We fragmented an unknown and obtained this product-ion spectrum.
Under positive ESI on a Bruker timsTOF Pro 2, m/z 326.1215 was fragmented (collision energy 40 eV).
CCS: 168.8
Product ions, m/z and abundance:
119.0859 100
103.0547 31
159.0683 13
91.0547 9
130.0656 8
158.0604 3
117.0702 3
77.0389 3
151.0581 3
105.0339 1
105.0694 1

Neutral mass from [M+H]+: 326.1215 - 1.0073 = 325.1142 Da.
formula_candidates=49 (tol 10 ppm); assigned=C19H19NO2S; error=+1.8 ppm; rdbe=11
My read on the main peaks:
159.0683 C10H9NO+, loss of C9H11OS
130.0656 C9H8N+, loss of C10H12O2S
119.0859 C9H11+, loss of C10H9NO2S
103.0547 C8H7+, loss of C11H13NO2S
91.0547 C7H7+, loss of C12H13NO2S; benzyl/tropylium
Bond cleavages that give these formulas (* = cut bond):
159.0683 *Cc1coc(-c2ccccc2)n1
119.0859 *Cc1cc(C)cc(C)c1
103.0547 *c1cc(C)cc(C)c1
What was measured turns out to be Cc1cc(C)cc(CS(=O)Cc2coc(-c3ccccc3)n2)c1, i.e. C19H19NO2S.
